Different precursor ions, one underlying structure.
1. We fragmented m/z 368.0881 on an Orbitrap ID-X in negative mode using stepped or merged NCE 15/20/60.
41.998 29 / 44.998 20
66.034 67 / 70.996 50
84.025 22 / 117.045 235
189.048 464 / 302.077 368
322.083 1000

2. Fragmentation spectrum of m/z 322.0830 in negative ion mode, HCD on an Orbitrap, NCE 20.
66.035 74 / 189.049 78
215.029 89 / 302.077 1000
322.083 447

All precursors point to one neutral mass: 323.0899 from 368.0881 as [M+HCOO]-, 323.0903 from 322.0830 as [M-H]-.
Formula: C15H15F2N3OS
Fragments: from the [M-H]- precursor, 302.077 C15H13FN3OS-; 215.029 C11H7N2OS-; 189.049 C10H9N2S-; 66.035 C4H4N-
Smiles: Cc1csc(-c2ccc(NC(=O)N3CCC(F)(F)C3)cc2)n1
Name: 3,3-difluoro-N-[4-(4-methyl-1,3-thiazol-2-yl)phenyl]pyrrolidine-1-carboxamide
